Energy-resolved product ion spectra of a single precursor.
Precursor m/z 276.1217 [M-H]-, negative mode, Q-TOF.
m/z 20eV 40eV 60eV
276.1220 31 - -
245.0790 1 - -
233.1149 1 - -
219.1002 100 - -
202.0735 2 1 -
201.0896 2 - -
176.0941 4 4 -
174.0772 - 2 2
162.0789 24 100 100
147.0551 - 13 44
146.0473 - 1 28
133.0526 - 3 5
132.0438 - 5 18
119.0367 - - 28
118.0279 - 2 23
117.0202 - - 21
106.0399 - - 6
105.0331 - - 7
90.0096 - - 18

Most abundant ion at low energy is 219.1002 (C9H11N6O-); at high energy it is 162.0789 (C7H8N5-).
FRAGMENTS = 219.1002 C9H11N6O-; 162.0789 C7H8N5-; 146.0473 C6H4N5-; 119.0367 C5H3N4-; 117.0202 C5HN4-
FORMULA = C11H15N7O2
SMILES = CNC(=O)NC(=O)Cn1cnc2c(N(C)C)ncnc21
NAME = 1-{2-[6-(dimethylamino)-9H-purin-9-yl]acetyl}-3-methylurea
